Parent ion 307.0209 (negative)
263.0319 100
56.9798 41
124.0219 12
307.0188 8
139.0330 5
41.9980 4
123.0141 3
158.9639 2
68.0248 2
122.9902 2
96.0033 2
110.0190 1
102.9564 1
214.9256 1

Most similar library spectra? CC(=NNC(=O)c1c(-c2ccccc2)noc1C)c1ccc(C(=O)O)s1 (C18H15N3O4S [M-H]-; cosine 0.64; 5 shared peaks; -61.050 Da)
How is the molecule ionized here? [M-H]-
Which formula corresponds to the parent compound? C13H12N2O3S2
Note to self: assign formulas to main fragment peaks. 139.0330 C6H7N2S-, 124.0219 C6H6NS-, 41.9980 CNO-
Substructure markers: 41.9980 = cyanate
Rings/DBs: 9
Candidate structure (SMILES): CC(=NNC(=O)Cc1cccs1)c1ccc(C(=O)O)s1
Instrument: Orbitrap ID-X
Collision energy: merged NCE 15/20/60
